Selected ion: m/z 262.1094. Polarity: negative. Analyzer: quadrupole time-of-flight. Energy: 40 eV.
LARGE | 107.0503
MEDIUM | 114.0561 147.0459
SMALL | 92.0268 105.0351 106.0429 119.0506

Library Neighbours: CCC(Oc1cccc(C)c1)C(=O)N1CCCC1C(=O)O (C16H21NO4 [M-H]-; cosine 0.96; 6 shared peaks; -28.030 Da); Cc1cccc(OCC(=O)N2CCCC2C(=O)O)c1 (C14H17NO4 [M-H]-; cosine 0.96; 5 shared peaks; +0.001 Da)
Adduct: [M-H]-
Neutral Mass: 263.1158
Formula: C14H17NO4
Fragments: 147.0459 C9H7O2-; 114.0561 C5H8NO2-; 107.0503 C7H7O-; 106.0429 C7H6O-; 105.0351 C7H5O-
Smiles: Cc1ccc(OCC(=O)N2CCCC2C(=O)O)cc1
